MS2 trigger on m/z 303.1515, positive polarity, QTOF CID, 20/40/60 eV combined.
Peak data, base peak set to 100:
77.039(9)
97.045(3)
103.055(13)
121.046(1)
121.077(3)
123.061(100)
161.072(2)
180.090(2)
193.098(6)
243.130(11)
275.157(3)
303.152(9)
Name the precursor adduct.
[M+H]+
MolecularFormula:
C17H19FN2O2
Annotated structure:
COCC(=O)Nc1cccc(NCc2cc(F)ccc2C)c1
